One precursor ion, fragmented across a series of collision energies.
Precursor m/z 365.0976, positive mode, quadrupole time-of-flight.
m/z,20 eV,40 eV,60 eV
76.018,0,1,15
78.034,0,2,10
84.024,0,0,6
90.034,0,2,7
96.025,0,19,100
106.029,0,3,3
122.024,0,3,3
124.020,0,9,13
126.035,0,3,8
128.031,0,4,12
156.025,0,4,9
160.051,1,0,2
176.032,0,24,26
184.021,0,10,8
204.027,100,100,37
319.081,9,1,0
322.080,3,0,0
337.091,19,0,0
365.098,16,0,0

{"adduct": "[M+H]+", "formula": "C15H11F3N6O2", "smiles": "O=C(Nc1cccc(-n2cnnn2)c1)c1cccnc1OCC(F)(F)F"}
